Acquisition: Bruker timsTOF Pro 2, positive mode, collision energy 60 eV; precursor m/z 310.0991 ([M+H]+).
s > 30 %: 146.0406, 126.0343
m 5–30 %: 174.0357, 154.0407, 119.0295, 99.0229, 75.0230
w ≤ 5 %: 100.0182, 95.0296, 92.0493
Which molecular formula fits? C17H12FN3O2
Elucidated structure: NC(=O)c1cccc(NC(=O)c2cc(F)cc3cccnc23)c1
